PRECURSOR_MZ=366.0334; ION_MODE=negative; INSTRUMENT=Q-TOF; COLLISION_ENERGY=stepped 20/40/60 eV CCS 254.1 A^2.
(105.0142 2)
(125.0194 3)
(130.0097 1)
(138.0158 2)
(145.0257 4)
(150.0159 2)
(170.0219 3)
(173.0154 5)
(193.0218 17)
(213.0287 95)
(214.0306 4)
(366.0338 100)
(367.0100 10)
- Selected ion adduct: [M-H]-
- Which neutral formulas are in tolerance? C12H21Cl2F2NOS2 (-0.8 ppm), C16H9F4N3OS (+1.2 ppm), C15H11ClF5NO2 (+2.3 ppm); 145 CHNOPSFCl formulas within 10 ppm
- Give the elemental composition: C16H9F4N3OS
- SMILES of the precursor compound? s1nc(-c2ccc(F)cc2)nc1NC(=O)c1ccc(F)c(C(F)F)c1
